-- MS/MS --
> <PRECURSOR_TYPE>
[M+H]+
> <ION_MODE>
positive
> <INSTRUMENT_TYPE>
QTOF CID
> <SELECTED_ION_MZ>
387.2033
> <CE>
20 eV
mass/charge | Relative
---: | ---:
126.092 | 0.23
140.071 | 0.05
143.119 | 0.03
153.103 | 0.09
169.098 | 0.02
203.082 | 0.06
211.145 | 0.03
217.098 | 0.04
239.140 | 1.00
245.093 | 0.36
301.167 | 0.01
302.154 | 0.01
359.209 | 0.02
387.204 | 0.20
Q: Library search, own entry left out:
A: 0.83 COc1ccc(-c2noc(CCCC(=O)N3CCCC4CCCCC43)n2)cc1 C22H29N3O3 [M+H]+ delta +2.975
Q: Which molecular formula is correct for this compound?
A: C20H26N4O4
Q: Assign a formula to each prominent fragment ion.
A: 245.093 C13H13N2O3+; 153.103 C8H13N2O+; 126.092 C7H12NO+
Q: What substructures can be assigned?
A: amide; lactam; methoxy; benzene ring; piperazine
Q: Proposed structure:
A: C(CCC(=O)N1CCN(C)C(=O)C1(C)C)c1nc(-c2ccc(OC)cc2)no1
